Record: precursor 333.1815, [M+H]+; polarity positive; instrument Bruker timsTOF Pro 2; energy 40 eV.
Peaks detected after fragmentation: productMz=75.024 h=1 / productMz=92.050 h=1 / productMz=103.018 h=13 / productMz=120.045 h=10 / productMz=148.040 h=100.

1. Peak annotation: 148.040 C8H6NO2+; 120.045 C7H6NO+; 103.018 C7H3O+
2. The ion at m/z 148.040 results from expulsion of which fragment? C10H19NO2
3. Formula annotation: C18H24N2O4
4. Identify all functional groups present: ester; amide; benzene ring; pyrrolidine
5. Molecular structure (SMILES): CCCC1(C(=O)OCC)CCCN1C(=O)c1ccc(C(N)=O)cc1
